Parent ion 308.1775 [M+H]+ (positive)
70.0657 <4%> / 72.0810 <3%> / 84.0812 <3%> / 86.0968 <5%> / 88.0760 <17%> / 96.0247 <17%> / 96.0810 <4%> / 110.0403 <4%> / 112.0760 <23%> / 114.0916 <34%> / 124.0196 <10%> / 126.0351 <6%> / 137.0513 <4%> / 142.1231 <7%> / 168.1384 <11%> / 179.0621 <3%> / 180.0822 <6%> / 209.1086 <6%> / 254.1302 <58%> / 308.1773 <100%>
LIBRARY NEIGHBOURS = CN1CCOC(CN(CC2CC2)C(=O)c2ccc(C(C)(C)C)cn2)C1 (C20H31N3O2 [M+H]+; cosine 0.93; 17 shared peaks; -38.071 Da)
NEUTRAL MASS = 307.1696
CANDIDATE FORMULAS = C18H26ClNO (-0.2 ppm), C17H26NO2P (+0.4 ppm), C16H22FN3O2 (+2.0 ppm), C15H27ClFNO2 (-3.9 ppm); 16 CHNOPSFCl formulas within 10 ppm
FORMULA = C16H22FN3O2
RDBE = 7
GROUPS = amide; tertiary amine; pyridine; morpholine; aryl fluoride
SMILES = CN1CCOC(CN(CC2CC2)C(=O)c2ccc(F)cn2)C1
INSTRUMENT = Bruker timsTOF Pro 2
COLLISION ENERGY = stepped 20/40/60 eV
CCS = 168.6
